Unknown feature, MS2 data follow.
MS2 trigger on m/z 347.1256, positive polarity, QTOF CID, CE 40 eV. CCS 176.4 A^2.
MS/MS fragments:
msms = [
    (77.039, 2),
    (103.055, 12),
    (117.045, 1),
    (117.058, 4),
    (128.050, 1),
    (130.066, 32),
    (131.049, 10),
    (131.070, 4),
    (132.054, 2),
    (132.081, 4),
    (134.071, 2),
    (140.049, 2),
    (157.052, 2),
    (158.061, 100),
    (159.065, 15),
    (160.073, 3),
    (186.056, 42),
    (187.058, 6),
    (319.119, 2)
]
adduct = [M+H]+
precursor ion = C18H15N6O2+
fragments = 186.056 C11H8NO2+; 158.061 C10H8NO+; 132.081 C9H10N+; 130.066 C9H8N+; 117.058 C8H7N+
formula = C18H14N6O2
smiles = n1c(-c2ccco2)ccc(C(=O)Nc2cccc(-n3cnnn3)c2)c1C
